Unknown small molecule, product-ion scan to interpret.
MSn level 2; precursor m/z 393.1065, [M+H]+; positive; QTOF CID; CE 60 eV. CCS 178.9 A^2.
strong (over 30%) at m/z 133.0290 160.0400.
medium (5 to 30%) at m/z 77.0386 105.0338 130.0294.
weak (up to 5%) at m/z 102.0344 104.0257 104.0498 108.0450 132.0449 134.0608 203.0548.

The [M+H]+ assignment implies a neutral mass of 393.1065 - 1.0073 = 392.0992 Da.
Mass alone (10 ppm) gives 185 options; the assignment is C19H15F3N2O4, error +2.1 ppm, RDBE 12.
Observed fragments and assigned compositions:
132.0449 C8H6NO+, loss of C11H10F3NO3
105.0338 C7H5O+, loss of C12H11F3N2O3; benzoyl
104.0257 C7H4O+, loss of C12H12F3N2O3
77.0386 C6H5+, loss of C13H11F3N2O4; phenyl
Substructures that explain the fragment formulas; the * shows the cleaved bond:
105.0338 *c1ccccc1OC
Hit: 2-(1,3-dioxo-2,3-dihydro-1H-isoindol-2-yl)-N-(2-methoxyphenyl)-N-(2,2,2-trifluoroethyl)acetamide, C19H15F3N2O4, FC(F)(F)CN(C(=O)CN1C(=O)c2ccccc2C1=O)c1ccccc1OC
